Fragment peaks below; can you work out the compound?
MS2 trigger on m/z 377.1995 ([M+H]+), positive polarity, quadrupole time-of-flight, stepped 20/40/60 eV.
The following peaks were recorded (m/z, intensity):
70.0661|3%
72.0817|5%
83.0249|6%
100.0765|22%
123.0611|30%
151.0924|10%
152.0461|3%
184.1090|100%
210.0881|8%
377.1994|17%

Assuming [M+H]+, subtracting the adduct gives 377.1995 - 1.0073 = 376.1922 Da for the neutral.
Taking C19H25FN4O3 from the 67 candidates at 10 ppm (+3.1 ppm error, RDBE 9).
Consistent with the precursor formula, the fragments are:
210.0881 C9H12N3O3+, loss of C10H14FN
151.0924 C10H12F+, loss of C9H14N4O3
123.0611 C8H8F+, loss of C11H18N4O3
100.0765 C5H10NO+, loss of C14H16FN3O2; methylene-morpholinium
72.0817 C4H10N+, loss of C15H16FN3O3
Structural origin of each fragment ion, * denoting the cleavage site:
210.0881 *C(=O)N1CC(C)OC(c2nc(C)no2)C1
151.0924 *C(C)Cc1ccc(F)cc1C
123.0611 *Cc1ccc(F)cc1C
100.0765 *C1CN(*)CC(C)O1
Formula C19H25FN4O3 - structure Cc1noc(C2CN(C(=O)NC(C)Cc3ccc(F)cc3C)CC(C)O2)n1.
